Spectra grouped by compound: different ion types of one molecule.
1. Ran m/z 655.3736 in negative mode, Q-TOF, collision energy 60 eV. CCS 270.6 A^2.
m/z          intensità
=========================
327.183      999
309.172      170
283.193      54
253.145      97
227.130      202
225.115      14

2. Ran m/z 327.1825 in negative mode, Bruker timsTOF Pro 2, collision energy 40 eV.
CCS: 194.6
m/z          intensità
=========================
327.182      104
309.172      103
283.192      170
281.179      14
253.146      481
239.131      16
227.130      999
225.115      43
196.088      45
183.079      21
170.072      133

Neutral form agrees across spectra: 328.1904 from 655.3736 as [2M-H]-; 328.1898 from 327.1825 as [M-H]-.
- Molecular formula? C18H24N4O2
- Assign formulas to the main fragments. from the [M-H]- precursor, 309.172 C18H21N4O-, 283.192 C17H23N4-, 253.146 C15H17N4-, 227.130 C13H15N4-, 170.072 C10H8N3-
- In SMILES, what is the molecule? O=C(O)CCCCN1CCC(c2nc(-c3ccccc3)n[nH]2)CC1
- Substance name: 5-[4-(3-phenyl-1H-1,2,4-triazol-5-yl)piperidin-1-yl]pentanoic acid
